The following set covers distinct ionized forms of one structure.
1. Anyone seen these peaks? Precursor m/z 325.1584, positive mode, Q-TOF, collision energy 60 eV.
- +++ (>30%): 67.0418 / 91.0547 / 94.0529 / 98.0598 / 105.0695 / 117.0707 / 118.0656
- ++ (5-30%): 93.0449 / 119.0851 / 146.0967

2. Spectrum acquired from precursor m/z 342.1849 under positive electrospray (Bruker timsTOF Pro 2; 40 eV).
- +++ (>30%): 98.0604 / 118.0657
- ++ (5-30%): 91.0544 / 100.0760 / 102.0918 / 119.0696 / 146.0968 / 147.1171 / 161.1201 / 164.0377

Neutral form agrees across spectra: 341.1777 from 325.1584 as [M+H-NH3]+, 341.1776 from 342.1849 as [M+H]+.
Question: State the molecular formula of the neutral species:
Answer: C16H27N3O3S
Question: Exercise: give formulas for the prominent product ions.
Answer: from the [M+H-NH3]+ precursor, 118.0656 C8H8N+; 117.0707 C9H9+; 105.0695 C8H9+; 91.0547 C7H7+; 67.0418 C4H5N+
Question: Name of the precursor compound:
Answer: N-{2-amino-2-[4-(propan-2-yl)phenyl]ethyl}-2-methylmorpholine-4-sulfonamide
Question: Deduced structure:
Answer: c1cc(C(N)CNS(=O)(=O)N2CCOC(C)C2)ccc1C(C)C
